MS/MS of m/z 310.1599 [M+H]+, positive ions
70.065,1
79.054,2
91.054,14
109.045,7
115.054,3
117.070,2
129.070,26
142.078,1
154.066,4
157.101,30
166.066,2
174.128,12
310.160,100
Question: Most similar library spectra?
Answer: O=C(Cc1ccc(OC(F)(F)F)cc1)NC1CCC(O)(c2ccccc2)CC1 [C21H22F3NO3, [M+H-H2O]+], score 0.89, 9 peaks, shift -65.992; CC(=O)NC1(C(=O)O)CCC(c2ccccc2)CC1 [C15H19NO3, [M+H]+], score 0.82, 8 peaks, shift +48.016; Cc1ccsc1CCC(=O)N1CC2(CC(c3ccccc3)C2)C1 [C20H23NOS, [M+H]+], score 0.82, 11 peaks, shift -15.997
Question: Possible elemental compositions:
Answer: C12H21F6NO (-0.4 ppm), C10H18F3N7O (+0.4 ppm), C20H20FNO (-0.9 ppm), C14H28ClNO2S (-1.0 ppm); 15 CHNOPSFCl formulas within 5 ppm
Question: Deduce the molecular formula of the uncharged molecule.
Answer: C20H20FNO
Question: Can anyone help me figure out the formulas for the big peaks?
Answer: 157.101 C12H13+, 129.070 C10H9+, 91.054 C7H7+
Question: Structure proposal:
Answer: O=C(Cc1ccc(F)cc1)N1CC2(CC(c3ccccc3)C2)C1
Question: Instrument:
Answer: Orbitrap ID-X
Question: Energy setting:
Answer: NCE 20
